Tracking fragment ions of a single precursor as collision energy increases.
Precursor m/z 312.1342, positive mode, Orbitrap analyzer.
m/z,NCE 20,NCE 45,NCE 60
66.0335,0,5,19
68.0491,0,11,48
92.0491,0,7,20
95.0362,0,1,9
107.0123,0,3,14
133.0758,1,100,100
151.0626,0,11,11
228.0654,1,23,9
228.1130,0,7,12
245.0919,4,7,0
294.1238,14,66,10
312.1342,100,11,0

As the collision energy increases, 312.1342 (C17H18N3O3+) gives way to 133.0758 (C8H9N2+) as the dominant ion.
Q: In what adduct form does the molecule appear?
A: [M+H]+
Q: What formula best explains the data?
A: C17H17N3O3
Q: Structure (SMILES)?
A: Cc1cc(C(=O)Nc2ccc3c(c2)OCCO3)nc(C2CC2)n1
